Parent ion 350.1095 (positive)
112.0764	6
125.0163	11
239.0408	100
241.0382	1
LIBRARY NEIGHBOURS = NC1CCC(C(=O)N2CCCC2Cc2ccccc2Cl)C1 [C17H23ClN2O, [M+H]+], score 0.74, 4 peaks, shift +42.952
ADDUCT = [M+H]+
FORMULA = C17H20ClN3OS
FRAGMENTS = 239.0408 C11H12ClN2S+, 125.0163 C5H5N2S+, 112.0764 C6H10NO+
SMILES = Cc1nc(NC(=O)C2CCC(N)C2)sc1Cc1cccc(Cl)c1
INSTRUMENT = Bruker timsTOF Pro 2
COLLISION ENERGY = 40 eV
CCS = 187.5
